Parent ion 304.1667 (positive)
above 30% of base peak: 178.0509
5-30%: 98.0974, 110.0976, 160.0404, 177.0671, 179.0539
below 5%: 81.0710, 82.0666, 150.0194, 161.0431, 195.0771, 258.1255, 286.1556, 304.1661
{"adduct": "[M+H]+", "formula": "C16H21N3O3", "fragments": "178.0509 C9H8NO3+; 160.0404 C9H6NO2+; 110.0976 C7H12N+", "rdbe": "8", "groups": "amide, lactam, secondary amine, pyrrolidine, furan", "smiles": "O=C(NC1CCNC12CCC2)c1coc2c1C(=O)NCCC2", "name": "N-{5-azaspiro[3.4]octan-8-yl}-4-oxo-4H,5H,6H,7H,8H-furo[3,2-c]azepine-3-carboxamide", "instrument": "Bruker timsTOF Pro 2", "collision_energy": "40 eV"}
